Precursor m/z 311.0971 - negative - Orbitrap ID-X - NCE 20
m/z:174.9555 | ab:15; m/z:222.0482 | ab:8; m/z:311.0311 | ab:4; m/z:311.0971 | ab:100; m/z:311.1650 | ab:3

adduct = [M-H]-
neutral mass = 312.1045
formula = C16H16N4OS
precursor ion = C16H15N4OS-
